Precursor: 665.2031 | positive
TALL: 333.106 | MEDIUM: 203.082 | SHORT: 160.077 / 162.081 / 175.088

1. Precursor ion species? [2M+H]+
2. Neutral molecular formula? C17H14F2N2O3
3. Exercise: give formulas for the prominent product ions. 203.082 C11H11N2O2+
4. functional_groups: amide, lactam, benzene ring, aryl fluoride
5. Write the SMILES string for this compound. O=C(COc1cc(F)ccc1F)Nc1ccc2c(c1)CCC(=O)N2
6. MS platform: Bruker timsTOF Pro 2
7. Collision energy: stepped 20/40/60 eV
8. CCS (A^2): 277.1
